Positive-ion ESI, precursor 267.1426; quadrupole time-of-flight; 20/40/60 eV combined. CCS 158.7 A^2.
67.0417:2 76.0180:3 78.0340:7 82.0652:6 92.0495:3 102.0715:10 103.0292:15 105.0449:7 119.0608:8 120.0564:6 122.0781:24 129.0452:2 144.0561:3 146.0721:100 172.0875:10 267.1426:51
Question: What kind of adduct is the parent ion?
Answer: [M+H]+
Question: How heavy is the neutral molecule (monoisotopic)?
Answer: 266.1343
Question: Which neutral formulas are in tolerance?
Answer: C8H14N10O (+0.4 ppm), C8H22N6S2 (+2.2 ppm), C13H16F2N4 (+3.8 ppm), C15H22O2S (+4.8 ppm), C10H23ClN4S (+8.0 ppm); 14 CHNOPSFCl formulas within 10 ppm
Question: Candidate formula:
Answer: C13H16F2N4
Question: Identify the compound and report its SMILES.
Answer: CC(F)(F)CN1CCN(c2ncccc2C#N)CC1
